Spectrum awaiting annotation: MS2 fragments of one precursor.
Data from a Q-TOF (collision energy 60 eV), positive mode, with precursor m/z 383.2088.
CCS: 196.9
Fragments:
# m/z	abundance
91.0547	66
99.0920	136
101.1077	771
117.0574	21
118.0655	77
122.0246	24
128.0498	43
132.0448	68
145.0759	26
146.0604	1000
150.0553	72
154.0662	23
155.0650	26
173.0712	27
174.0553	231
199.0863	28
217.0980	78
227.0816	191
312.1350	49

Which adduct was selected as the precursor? [M+H]+. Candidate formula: C21H26N4O3. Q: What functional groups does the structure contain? amide, tertiary amine, benzene ring, piperazine. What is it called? 2-cyclobutyl-N-{3-[2-(4-methylpiperazin-1-yl)-2-oxoethyl]phenyl}-1,3-oxazole-4-carboxamide. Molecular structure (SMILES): CN1CCN(C(=O)Cc2cccc(NC(=O)c3coc(C4CCC4)n3)c2)CC1.
